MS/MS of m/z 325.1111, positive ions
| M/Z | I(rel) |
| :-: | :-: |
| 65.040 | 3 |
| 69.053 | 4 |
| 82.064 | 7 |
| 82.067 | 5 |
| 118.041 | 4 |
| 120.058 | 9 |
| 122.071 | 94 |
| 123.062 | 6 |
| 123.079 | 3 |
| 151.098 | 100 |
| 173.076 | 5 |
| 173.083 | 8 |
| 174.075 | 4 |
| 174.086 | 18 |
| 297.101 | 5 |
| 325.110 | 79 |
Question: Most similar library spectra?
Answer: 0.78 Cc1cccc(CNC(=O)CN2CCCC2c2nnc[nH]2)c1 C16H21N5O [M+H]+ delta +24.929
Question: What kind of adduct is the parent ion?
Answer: [M+Na]+
Question: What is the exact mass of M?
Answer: 302.1215
Question: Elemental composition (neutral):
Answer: C10H13F3N8
Question: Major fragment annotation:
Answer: 151.098 C7H11N4+, 122.071 C6H8N3+, 82.064 C3H9NNa+
Question: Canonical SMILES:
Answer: FC(F)(F)Cn1nnnc1CN1CCCC1c1ncn[nH]1
Question: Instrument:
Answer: Bruker timsTOF Pro 2
Question: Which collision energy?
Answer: 20/40/60 eV combined
Question: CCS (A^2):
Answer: 168.1
